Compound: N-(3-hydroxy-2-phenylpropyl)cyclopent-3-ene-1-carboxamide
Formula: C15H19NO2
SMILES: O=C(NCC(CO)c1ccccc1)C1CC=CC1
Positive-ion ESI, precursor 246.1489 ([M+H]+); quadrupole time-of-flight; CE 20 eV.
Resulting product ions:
strong (>30%): 228.1386 117.0703 134.0968 152.1074
medium (5-30%): 246.1492 91.0545 95.0494 124.0762
weak (<5%): 96.0809 115.0552
CCS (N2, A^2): 156.9
